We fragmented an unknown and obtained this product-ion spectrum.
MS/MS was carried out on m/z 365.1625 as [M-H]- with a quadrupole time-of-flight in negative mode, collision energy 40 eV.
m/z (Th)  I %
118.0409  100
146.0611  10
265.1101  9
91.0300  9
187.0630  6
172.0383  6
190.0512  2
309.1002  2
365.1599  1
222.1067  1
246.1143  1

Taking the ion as [M-H]-, the neutral mass is 365.1625 + 1.0073 = 366.1698 Da.
Candidates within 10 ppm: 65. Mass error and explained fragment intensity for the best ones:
C13H22N10OS -0.3 ppm, 100%
C17H23FN4O4 -1.5 ppm, 100%
C20H22N4O3 +1.6 ppm, 100%
C14H23N8O2P +4.4 ppm, 100%
Parsimony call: C20H22N4O3 (+1.6 ppm, RDBE 12) beats C13H22N10OS, which covers the fragments equally but needs more heteroatom kinds.
Working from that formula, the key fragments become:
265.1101 C15H13N4O-, loss of a Boc group, as isobutene + CO2 (C5H8O2)
187.0630 C9H7N4O-, loss of C11H14O2
146.0611 C9H8NO-, loss of C11H13N3O2
118.0409 C6H4N3-, loss of C14H17NO3
Thus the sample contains tert-butyl 3-[(1-{[1,2,4]triazolo[4,3-a]pyridin-3-yl}ethyl)carbamoyl]benzoate (C20H22N4O3), drawn as CC(NC(=O)c1cccc(C(=O)OC(C)(C)C)c1)c1nnc2ccccn12.
